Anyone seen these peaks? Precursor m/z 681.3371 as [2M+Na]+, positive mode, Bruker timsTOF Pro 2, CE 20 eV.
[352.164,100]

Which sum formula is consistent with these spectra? C18H23N3O3. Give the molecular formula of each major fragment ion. 352.164 C18H23N3NaO3+.
